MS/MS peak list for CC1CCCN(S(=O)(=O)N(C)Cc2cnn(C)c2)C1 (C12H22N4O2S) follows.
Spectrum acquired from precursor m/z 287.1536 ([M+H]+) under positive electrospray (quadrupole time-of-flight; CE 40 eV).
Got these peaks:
strong (>30%): 95.0608 [C5H7N2+] 98.0968 [C6H12N+] 124.0874 [C6H10N3+]
medium (5-30%): 69.0702 [C5H9+] 108.0116 [C2H6NO2S+] 110.0717 [C5H8N3+] 162.0587 [C6H12NO2S+] 205.1009 [C8H17N2O2S+]
weak (<5%): 68.0500 [C4H6N+] 83.0609 [C4H7N2+] 96.0810 [C6H10N+] 97.0757 [C5H9N2+]
